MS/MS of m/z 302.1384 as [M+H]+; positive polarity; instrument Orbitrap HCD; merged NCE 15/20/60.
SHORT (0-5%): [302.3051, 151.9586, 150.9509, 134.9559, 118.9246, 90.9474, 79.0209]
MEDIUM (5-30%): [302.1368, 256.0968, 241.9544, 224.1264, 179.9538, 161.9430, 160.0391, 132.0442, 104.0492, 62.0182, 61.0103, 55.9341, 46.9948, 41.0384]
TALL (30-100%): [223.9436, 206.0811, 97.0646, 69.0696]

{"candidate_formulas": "C17H19NO4 (-0.9 ppm), C9H23N3O6S (+1.2 ppm), C18H20FNS (+3.6 ppm), C14H20FNO5 (-4.7 ppm); 18 CHNOPSFCl formulas within 5 ppm", "formula": "C17H19NO4", "fragments": "206.0811 C11H12NO3+; 97.0646 C6H9O+; 69.0696 C5H9+", "smiles": "CCOC(=O)c1oc2ccccc2c1NC(=O)C1CCCC1"}
